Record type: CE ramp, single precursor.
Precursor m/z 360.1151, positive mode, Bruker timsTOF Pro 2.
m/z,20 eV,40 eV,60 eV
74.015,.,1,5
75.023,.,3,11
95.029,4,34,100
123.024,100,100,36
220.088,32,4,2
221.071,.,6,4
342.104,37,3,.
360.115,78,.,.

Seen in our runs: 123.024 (C7H4FO+) tops the low-energy scan, 95.029 (C6H4F+) tops the high-energy scan.
{"adduct": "[M+H]+", "fragments": "342.104 C21H13FN3O+, 123.024 C7H4FO+, 95.029 C6H4F+, 75.023 C6H3+", "formula": "C21H14FN3O2", "smiles": "O=C(Nc1ccccc1-c1nc2ccccc2[nH]c1=O)c1cccc(F)c1"}
